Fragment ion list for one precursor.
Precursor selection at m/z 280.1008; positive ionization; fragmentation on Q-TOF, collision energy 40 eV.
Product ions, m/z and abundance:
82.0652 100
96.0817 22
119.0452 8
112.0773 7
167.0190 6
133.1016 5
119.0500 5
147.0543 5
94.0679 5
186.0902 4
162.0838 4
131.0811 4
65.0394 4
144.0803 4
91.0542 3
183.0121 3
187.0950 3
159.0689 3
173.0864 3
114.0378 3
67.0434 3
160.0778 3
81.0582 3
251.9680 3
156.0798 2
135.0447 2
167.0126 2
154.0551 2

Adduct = [M+H]+
Formula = C14H17NO3S
Groups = sulfonamide; benzene ring; alkyne
Smiles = C#CC(C)(C)N(C)S(=O)(=O)c1ccc2c(c1)CCO2
